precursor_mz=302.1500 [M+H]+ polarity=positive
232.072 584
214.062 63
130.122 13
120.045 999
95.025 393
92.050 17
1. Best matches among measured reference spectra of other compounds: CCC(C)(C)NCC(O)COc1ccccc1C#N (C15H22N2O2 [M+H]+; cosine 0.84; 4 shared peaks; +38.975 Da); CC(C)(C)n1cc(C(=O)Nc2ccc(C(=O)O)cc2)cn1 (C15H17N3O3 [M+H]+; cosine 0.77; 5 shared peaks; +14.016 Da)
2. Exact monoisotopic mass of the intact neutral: 301.1426
3. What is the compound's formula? C16H19N3O3
4. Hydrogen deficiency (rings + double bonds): 9
5. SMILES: c1ccc(C(=O)O)cc1NC(=O)c1ccnn1C(CC)CC
6. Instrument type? Bruker timsTOF Pro 2
7. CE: 20 eV
8. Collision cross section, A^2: 174.6
